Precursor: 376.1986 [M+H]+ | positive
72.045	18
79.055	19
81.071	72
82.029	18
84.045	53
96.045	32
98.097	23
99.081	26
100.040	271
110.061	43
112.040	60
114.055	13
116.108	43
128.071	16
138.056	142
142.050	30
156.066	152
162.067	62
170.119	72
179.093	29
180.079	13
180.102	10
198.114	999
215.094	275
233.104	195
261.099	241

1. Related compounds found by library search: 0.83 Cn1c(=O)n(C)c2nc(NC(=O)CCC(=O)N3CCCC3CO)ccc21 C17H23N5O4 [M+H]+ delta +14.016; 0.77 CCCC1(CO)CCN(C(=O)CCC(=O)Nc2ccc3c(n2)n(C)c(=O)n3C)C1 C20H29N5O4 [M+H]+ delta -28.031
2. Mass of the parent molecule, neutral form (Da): 375.1907
3. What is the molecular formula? C18H25N5O4
4. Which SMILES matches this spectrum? CC(C)C1(O)CN(C(=O)CCC(=O)Nc2ccc3c(n2)n(C)c(=O)n3C)C1
5. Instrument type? Bruker timsTOF Pro 2
6. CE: 40 eV
7. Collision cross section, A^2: 198.0
